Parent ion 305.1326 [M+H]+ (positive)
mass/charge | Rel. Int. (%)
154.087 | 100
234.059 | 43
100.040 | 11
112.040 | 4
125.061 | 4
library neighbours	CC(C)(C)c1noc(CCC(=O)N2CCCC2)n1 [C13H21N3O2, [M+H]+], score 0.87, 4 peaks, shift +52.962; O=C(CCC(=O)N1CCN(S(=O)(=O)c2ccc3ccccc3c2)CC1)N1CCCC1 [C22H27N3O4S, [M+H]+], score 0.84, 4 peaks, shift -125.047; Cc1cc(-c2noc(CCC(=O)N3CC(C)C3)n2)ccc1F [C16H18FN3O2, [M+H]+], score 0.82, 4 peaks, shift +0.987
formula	C16H20N2O2S
smiles	O=C(CCC(=O)N1CCSc2ccccc21)NCC1CC1
instrument	Bruker timsTOF Pro 2
collision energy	20 eV
ccs	175.1
